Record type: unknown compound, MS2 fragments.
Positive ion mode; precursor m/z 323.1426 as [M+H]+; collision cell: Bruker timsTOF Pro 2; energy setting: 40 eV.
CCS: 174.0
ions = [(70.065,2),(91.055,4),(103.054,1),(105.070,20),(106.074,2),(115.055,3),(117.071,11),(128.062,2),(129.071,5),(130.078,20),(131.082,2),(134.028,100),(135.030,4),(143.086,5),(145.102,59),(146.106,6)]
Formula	C16H22N2O3S
Smiles	Cc1cccc(C2CCCN2C(=O)CN2CCCS2(=O)=O)c1
